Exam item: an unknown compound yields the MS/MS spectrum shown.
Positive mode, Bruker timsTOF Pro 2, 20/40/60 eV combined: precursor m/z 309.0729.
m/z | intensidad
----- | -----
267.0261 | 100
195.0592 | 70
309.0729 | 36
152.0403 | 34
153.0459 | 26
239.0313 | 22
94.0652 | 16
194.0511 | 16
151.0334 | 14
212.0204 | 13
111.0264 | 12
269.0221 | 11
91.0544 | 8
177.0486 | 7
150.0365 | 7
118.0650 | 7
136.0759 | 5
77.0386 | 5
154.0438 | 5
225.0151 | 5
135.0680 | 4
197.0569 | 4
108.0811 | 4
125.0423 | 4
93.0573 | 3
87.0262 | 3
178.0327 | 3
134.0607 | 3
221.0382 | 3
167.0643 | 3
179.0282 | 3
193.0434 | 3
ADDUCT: [M+H]+
NEUTRAL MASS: 308.0653
PRECURSOR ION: C14H17N2O2S2+
FRAGMENTS: 267.0261 C11H11N2O2S2+; 239.0313 C10H11N2OS2+; 195.0592 C9H11N2OS+; 194.0511 C9H10N2OS+; 152.0403 C7H8N2S+
FORMULA: C14H16N2O2S2
RDBE: 8
GROUPS: amide, thioether, furan, thiazole
SMILES: C=CCSCC(=O)Nc1nc(-c2cc(C)oc2C)cs1
